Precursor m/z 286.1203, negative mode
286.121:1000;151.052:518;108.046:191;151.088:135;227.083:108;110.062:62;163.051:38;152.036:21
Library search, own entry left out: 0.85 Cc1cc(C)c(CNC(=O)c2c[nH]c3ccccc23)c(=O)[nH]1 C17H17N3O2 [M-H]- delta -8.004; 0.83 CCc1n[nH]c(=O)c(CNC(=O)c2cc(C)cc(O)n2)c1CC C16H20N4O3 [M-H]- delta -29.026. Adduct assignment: [M-H]-. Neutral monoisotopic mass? 287.1270. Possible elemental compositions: C8H17N9OS (-0.4 ppm), C15H17N3O3 (+2.0 ppm), C7H22ClN7OS (-6.7 ppm); 28 CHNOPSFCl formulas within 10 ppm. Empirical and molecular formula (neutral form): C15H17N3O3. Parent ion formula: C15H16N3O3-. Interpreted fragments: 227.083 C13H11N2O2-; 163.051 C8H7N2O2-; 151.088 C8H11N2O-; 151.052 C7H7N2O2-; 110.062 C6H8NO-; 108.046 C6H6NO-. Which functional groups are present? amide; pyridine; pyrrolidine. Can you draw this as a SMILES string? Cc1cc(C2CCCN2C(=O)c2cncc(C)c2O)on1. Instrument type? Bruker timsTOF Pro 2. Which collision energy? 20 eV. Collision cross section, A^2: 168.9.
